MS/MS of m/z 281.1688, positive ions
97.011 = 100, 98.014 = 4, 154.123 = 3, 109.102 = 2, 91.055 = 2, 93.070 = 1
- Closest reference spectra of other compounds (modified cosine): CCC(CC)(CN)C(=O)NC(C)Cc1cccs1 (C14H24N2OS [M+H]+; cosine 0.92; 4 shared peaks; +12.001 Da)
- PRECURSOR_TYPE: [M+H]+
- Formula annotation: C15H24N2OS
- What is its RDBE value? 5
- Which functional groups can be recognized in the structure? amide; primary amine; thiophene
- Structure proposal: CN(Cc1cccs1)C(=O)C1CCCCCCC1N
- Which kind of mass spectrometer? Bruker timsTOF Pro 2
- Energy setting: 40 eV
- CCS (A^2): 166.1
